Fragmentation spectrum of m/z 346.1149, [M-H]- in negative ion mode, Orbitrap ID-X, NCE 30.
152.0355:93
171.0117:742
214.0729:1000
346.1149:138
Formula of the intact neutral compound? C15H17N5O5
Top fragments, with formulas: 214.0729 C10H8N5O-
Calculate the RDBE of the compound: 10
Classification: Purine nucleosides
Predicted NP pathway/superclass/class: Alkaloids / Pseudoalkaloids / Purine alkaloids
2D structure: OCC1OC(n2cnc3c(NCc4ccco4)ncnc32)C(O)C1O
Which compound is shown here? Kinetin riboside
From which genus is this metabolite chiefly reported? Cocos
